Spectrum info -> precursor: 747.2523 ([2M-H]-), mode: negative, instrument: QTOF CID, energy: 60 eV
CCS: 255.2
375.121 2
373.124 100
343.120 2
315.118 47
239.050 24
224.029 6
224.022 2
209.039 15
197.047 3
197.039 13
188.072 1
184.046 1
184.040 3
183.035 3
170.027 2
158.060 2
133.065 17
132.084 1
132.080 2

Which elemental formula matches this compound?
C19H22N2O4S
Peak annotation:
315.118 C17H19N2O2S-; 239.050 C10H11N2O3S-; 133.065 C9H9O-
Groups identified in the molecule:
amide, sulfonamide, benzene ring
Propose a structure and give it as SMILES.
CC(NC(=O)COc1ccc2c(c1)CCC2)c1cccc(S(N)(=O)=O)c1
